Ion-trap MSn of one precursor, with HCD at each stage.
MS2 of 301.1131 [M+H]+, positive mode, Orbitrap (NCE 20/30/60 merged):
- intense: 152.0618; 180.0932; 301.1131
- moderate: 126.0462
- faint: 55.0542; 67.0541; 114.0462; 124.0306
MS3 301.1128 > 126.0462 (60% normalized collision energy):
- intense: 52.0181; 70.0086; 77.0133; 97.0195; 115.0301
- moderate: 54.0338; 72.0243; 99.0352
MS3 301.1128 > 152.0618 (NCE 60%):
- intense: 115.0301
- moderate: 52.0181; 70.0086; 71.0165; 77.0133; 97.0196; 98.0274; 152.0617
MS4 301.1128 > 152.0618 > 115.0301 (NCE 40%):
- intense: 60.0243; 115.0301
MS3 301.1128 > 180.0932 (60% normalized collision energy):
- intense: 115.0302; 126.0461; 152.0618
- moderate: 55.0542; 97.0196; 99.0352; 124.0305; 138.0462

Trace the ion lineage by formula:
C12H18FN4O2S+ -(C7H13NO2S)-> C5H5FN3+
C12H18FN4O2S+ -(C5H11NO2S)-> C7H7FN3+
C12H18FN4O2S+ -(C3H7NO2S)-> C9H11FN3+
1. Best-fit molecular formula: C12H17FN4O2S
2. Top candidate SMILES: O=S(=O)(NC1CCCN(c2ncc(F)cn2)C1)C1CC1
